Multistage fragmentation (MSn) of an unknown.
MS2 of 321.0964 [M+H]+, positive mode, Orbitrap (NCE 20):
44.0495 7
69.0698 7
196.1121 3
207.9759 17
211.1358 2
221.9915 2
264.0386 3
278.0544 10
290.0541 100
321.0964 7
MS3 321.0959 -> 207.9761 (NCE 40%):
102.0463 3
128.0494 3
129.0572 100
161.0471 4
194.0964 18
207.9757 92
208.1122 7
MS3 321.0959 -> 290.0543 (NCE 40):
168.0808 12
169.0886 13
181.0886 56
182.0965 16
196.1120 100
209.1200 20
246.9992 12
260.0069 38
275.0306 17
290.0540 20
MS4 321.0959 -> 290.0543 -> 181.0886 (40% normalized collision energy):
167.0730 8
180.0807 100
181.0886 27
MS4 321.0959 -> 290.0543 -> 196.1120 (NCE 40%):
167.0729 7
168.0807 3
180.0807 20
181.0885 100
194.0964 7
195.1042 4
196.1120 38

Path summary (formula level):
C16H22BrN2+ -(C7H15N)-> C9H7BrN+
C16H22BrN2+ -(CH5N)-> C15H17BrN+ -(C2H6Br)-> C13H11N+
C16H22BrN2+ -(CH5N)-> C15H17BrN+ -(CH3Br)-> C14H14N+
1. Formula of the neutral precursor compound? C16H21BrN2
2. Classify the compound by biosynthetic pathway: Alkaloids; Tryptophan alkaloids
3. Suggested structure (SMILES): C=CC(C)(C)c1[nH]c2cc(Br)ccc2c1CCNC
4. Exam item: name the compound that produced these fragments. desformylflustrabromine
